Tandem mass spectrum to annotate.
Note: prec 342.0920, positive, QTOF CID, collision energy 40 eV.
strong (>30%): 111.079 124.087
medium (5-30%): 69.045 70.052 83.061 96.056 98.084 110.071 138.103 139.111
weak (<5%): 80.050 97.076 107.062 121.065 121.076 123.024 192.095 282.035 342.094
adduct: [M+H]+
formula: C14H16FN3O4S
smiles: CC(C)c1nn(C)cc1NS(=O)(=O)c1cccc(C(=O)O)c1F
